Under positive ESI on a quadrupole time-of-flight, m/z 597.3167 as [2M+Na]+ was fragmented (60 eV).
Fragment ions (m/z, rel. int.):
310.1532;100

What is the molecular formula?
C16H21N3O2
Structure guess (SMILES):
CC(C)N(C(=O)Cn1ncc2ccccc2c1=O)C(C)C
Which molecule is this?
2-(1-oxo-1,2-dihydrophthalazin-2-yl)-N,N-bis(propan-2-yl)acetamide
